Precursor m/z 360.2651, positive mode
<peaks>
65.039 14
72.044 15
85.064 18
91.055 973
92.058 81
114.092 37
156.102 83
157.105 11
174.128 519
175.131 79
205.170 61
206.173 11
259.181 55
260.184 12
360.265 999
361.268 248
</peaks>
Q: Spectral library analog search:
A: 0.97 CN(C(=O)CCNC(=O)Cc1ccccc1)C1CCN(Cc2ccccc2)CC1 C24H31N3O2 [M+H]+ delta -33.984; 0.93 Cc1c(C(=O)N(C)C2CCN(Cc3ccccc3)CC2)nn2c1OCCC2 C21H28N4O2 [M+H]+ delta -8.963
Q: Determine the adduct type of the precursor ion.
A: [M+H]+
Q: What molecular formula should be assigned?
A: C21H33N3O2
Q: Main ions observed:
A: 259.181 C16H23N2O+; 205.170 C13H21N2+; 174.128 C12H16N+; 156.102 C8H14NO2+; 114.092 C6H12NO+; 91.055 C7H7+
Q: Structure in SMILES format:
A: CN(C(=O)CCNC(=O)C(C)(C)C)C1CCN(Cc2ccccc2)CC1
Q: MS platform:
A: Bruker timsTOF Pro 2
Q: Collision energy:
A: stepped 20/40/60 eV
Q: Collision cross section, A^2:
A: 185.6
